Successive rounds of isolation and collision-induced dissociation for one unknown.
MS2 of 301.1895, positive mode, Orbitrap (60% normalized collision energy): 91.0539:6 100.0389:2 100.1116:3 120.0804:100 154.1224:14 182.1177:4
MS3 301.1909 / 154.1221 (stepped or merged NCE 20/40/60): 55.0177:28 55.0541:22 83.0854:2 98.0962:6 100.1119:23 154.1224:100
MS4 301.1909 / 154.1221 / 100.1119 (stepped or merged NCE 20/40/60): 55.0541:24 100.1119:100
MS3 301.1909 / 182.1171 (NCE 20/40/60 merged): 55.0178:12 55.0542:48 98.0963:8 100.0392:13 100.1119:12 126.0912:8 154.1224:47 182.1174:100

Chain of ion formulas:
C18H25N2O2+, minus C9H9NO gives C9H16NO+, minus C3H2O gives C6H14N+
C18H25N2O2+, minus C8H9N gives C10H16NO2+
Question: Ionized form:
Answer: [M+H]+
Question: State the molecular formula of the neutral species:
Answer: C18H24N2O2
Question: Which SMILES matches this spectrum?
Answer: Cc1ccccc1N1CC(C(=O)N2CCCCCC2)CC1=O
